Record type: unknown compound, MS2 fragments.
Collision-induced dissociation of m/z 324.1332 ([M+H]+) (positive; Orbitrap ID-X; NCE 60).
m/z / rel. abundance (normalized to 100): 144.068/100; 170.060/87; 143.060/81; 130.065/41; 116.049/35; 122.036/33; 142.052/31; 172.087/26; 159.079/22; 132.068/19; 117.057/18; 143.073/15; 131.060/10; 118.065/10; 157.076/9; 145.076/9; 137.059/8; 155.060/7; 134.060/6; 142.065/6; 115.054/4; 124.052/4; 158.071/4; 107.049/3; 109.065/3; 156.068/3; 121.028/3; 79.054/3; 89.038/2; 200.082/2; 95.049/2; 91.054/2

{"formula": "C18H17N3O3", "smiles": "COc1ccccc1OCC(=O)NN=Cc1c[nH]c2ccccc12"}
